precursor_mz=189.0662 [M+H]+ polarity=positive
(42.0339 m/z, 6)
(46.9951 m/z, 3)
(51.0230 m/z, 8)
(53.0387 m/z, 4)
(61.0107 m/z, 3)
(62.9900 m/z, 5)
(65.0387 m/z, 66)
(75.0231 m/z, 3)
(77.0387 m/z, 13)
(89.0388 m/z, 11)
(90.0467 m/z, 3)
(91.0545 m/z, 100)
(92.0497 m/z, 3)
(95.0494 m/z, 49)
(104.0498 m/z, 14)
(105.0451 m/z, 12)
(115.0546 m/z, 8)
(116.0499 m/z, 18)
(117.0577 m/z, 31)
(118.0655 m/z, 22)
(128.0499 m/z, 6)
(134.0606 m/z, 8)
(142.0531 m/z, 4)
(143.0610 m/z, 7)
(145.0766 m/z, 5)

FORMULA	C10H8N2O2
PRECURSOR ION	C10H9N2O2+
RDBE	8
GROUPS	carboxylic acid; benzene ring; pyrazole
NAME	4-(1H-Pyrazol-1-yl)benzoic acid
SMILES	O=C(O)c1ccc(-n2cccn2)cc1
INSTRUMENT	Orbitrap ID-X
COLLISION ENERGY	NCE 60%
